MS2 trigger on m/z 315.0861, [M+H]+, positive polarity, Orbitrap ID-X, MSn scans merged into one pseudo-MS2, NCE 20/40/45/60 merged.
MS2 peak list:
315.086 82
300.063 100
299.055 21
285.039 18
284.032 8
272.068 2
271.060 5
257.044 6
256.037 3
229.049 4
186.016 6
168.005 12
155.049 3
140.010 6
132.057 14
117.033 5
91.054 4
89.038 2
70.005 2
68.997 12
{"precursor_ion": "C17H15O6+", "formula": "C17H14O6", "rdbe": "11", "class": "Isoflavonoids", "np_class": "Shikimates and Phenylpropanoids; Isoflavonoids; Isoflavones", "smiles": "COc1ccc(-c2coc3cc(O)c(OC)c(O)c3c2=O)cc1", "name": "Irisolidone", "reported_from": "Pueraria montana, Iris tingitana, among others"}
